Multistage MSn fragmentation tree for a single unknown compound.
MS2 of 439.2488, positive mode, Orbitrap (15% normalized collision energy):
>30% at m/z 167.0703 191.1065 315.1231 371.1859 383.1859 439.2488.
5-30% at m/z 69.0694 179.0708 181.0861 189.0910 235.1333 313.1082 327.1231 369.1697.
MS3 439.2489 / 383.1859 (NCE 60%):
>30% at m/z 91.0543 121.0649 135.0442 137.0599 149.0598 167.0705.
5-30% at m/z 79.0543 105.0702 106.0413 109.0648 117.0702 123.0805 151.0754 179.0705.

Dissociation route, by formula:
C27H35O5+, minus C4H8 gives C23H27O5+
1. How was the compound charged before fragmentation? [M+H]+
2. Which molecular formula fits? C27H34O5
3. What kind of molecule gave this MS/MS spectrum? Phenylpropanoids and polyketides > Isoflavonoids > O-methylated isoflavonoids
4. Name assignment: Licorisoflavan A
5. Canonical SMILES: COc1cc2c(c(OC)c1CC=C(C)C)CC(c1ccc(O)c(CC=C(C)C)c1O)CO2
